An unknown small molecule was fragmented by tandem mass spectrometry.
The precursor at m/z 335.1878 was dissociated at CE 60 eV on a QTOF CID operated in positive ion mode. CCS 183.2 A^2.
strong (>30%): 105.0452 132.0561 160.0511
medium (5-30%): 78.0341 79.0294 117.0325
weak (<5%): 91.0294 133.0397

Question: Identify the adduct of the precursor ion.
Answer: [M+H]+
Question: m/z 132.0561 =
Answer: C7H6N3+
Question: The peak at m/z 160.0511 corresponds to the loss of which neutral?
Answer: C12H17N
Question: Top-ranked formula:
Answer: C20H22N4O
Question: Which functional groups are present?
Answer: amide, benzene ring, pyrrolidine, pyrazole, pyrimidine
Question: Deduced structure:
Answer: Cc1ccccc1C1CC(C)N(C(=O)c2c(C)nn3cccnc23)C1
